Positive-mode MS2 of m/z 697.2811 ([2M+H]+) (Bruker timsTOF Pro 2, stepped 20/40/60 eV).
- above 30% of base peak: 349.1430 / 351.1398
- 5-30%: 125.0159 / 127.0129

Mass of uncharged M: 348.1353. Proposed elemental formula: C17H21ClN4O2. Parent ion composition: C34H43Cl2N8O4+. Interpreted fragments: 125.0159 C7H6Cl+. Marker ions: 125.0159 = chlorobenzyl. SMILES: CCc1nnc2n1CC(NC(=O)COCc1ccccc1Cl)CC2.
